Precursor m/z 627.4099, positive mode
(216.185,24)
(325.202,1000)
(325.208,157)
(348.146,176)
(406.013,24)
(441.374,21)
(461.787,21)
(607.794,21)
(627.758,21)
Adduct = [2M+Na]+
Neutral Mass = 302.2107
Formula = C17H26N4O
Smiles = CCc1cc(CC)nc(N2CCCN(C(=O)C3CC3)CC2)n1
Instrument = Bruker timsTOF Pro 2
Collision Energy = stepped 20/40/60 eV
Ccs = 241.8
